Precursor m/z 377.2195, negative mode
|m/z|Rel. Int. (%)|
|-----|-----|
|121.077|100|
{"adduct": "[M+HCOO]-", "neutral_mass": "332.2212", "candidate_formulas": "C18H28N4O2 (+0.2 ppm), C16H33N2O3P (-4.8 ppm), C17H33ClN2O2 (-5.3 ppm), C18H33FO2S (+8.3 ppm); 14 CHNOPSFCl formulas within 10 ppm", "formula": "C18H28N4O2", "smiles": "Cc1ccc(NC(=O)NC2CCN(C(=O)CC(C)C)CC2)c(C)n1", "instrument": "Bruker timsTOF Pro 2", "collision_energy": "40 eV", "ccs": "203.5"}
